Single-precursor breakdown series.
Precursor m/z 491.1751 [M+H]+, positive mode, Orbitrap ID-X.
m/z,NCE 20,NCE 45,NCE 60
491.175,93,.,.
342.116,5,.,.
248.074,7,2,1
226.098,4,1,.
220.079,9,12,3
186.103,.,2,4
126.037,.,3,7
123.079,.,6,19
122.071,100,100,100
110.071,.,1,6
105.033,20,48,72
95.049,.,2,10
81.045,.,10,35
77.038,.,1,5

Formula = C26H26N4O4S
Class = Benzoic acids and derivatives
Smiles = CC(=C(CCOC(=O)c1ccccc1)SC(=O)c1ccccc1)N(C=O)Cc1cnc(C)nc1N
Name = Bentiamine
